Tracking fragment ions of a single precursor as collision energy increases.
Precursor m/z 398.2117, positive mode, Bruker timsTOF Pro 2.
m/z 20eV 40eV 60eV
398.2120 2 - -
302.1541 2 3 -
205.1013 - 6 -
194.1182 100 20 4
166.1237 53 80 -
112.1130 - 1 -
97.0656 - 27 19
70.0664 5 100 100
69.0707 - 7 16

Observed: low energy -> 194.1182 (C11H16NO2+) base peak; high energy -> 70.0664 (C4H8N+) base peak.
1. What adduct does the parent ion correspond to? [M+H]+
2. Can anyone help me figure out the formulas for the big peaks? 194.1182 C11H16NO2+, 166.1237 C10H16NO+, 97.0656 C6H9O+, 70.0664 C4H8N+, 69.0707 C5H9+
3. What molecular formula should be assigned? C19H31N3O4S
4. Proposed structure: O=C(C1CCCN1C(=O)C1CCCC1)N1CC(S(=O)(=O)NC2CCCC2)C1
5. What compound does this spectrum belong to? 1-(1-cyclopentanecarbonylpyrrolidine-2-carbonyl)-N-cyclopentylazetidine-3-sulfonamide
